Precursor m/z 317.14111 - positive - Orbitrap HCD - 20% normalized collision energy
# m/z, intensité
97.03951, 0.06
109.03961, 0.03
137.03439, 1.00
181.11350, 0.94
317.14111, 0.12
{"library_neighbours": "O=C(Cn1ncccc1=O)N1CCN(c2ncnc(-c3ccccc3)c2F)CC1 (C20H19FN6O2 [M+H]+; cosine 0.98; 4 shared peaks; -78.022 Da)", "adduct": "[M+H]+", "candidate_formulas": "C10H25ClN4O3S (+0.8 ppm), C16H17FN4O2 (+0.9 ppm), C12H22F2O7 (+1.5 ppm), C15H22ClFN2O2 (-4.9 ppm); 21 CHNOPSFCl formulas within 5 ppm", "formula": "C16H17FN4O2", "precursor_ion": "C16H18FN4O2+", "fragments": "181.11350 C10H14FN2+; 137.03439 C6H5N2O2+; 109.03961 C5H5N2O+; 97.03951 C4H5N2O+", "smiles": "O=C(Cn1ncccc1=O)N1CCN(c2ccc(F)cc2)CC1"}
